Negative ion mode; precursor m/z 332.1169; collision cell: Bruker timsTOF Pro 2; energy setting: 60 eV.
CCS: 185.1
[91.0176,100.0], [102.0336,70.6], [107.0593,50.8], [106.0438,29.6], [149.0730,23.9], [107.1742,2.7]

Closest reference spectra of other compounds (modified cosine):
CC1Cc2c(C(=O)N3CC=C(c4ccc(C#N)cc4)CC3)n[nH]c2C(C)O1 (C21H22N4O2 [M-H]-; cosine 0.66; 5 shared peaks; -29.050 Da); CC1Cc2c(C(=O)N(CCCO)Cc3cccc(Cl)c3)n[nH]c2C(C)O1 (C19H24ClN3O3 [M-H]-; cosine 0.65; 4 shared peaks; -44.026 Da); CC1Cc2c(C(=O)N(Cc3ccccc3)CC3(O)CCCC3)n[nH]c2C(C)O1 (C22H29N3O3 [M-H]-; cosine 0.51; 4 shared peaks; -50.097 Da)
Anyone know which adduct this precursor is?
[M-H]-
MONOISOTOPIC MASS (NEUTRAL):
333.1244
Formula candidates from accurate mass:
C17H20ClN3O2 (-0.7 ppm), C10H20ClN9S (-2.7 ppm), C15H24FNO2S2 (+2.8 ppm), C10H25ClFN5S2 (+5.4 ppm), C15H25ClNO3P (-5.6 ppm); 57 CHNOPSFCl formulas within 10 ppm
Molecular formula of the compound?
C17H20ClN3O2
Q: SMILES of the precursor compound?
CC1Cc2c(C(=O)N(C)Cc3ccc(Cl)cc3)n[nH]c2C(C)O1
